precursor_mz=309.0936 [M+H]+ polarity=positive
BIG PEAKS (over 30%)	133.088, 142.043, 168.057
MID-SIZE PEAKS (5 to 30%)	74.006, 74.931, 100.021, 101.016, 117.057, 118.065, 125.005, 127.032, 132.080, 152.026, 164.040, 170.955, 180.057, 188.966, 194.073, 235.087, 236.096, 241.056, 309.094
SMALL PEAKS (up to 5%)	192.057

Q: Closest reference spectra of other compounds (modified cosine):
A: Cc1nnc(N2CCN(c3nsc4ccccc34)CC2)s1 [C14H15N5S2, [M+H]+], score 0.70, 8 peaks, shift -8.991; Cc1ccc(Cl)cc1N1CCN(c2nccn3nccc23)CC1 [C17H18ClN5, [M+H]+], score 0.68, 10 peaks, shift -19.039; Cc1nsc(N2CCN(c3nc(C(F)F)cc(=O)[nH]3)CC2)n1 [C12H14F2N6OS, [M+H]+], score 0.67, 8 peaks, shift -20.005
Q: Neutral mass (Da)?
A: 308.0862
Q: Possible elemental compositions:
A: C14H17ClN4S (+0.3 ppm), C11H20N2O4S2 (-0.4 ppm), C10H16N2O9 (+2.4 ppm), C10H18FN4O2PS (-2.9 ppm), C11H15ClF2N4O2 (+3.8 ppm); 27 CHNOPSFCl formulas within 5 ppm
Q: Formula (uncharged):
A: C14H17ClN4S
Q: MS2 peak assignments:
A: 168.057 C9H11ClN+, 142.043 C5H8N3S+, 133.088 C9H11N+
Q: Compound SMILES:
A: c1c(Cl)ccc(C)c1N1CCN(c2nc(C)ns2)CC1
Q: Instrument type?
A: Orbitrap ID-X
Q: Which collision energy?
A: NCE 45
